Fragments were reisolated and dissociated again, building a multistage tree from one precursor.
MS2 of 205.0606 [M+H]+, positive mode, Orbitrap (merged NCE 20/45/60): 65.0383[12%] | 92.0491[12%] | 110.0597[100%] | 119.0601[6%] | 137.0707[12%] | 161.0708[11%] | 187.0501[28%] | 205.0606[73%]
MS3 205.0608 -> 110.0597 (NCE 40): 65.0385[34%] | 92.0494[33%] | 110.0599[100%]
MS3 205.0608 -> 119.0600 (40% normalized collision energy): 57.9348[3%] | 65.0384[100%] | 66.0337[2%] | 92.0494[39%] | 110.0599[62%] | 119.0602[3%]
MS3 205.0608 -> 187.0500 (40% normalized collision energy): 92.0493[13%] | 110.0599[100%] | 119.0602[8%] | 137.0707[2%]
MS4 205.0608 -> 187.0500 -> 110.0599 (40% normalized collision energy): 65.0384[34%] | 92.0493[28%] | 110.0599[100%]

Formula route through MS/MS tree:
C10H9N2O3+ -(C3H2O3)-> C7H7N2+
C10H9N2O3+ -(H2O)-> C10H7N2O2+
{"formula": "C10H8N2O3", "name": "9-METHYL-4-OXO-4H-PYRIDO[1,2-A]PYRIMIDINE-3-CARBOXYLIC ACID", "smiles": "Cc1cccn2c(=O)c(C(=O)O)cnc12"}
